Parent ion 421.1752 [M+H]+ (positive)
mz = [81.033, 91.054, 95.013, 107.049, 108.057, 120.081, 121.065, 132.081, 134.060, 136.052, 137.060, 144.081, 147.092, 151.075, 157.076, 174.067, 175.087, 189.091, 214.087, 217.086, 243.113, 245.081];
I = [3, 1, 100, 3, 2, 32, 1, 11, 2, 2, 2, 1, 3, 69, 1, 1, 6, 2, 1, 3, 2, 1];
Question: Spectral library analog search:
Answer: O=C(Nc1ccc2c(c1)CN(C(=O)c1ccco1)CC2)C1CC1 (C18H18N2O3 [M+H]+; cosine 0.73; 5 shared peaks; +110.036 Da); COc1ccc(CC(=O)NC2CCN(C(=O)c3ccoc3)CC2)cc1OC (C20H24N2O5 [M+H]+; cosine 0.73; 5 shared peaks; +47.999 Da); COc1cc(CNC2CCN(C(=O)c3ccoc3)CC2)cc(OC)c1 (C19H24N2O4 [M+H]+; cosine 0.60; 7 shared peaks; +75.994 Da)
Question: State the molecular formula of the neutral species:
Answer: C24H24N2O5
Question: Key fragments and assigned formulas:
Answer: 175.087 C10H11N2O+; 151.075 C9H11O2+; 132.081 C9H10N+; 120.081 C8H10N+; 95.013 C5H3O2+
Question: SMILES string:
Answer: COc1ccc(CC(=O)Nc2ccc3c(c2)CN(C(=O)c2ccco2)CC3)cc1OC
Question: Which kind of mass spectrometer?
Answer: Orbitrap ID-X
Question: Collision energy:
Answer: 60% (normalized)
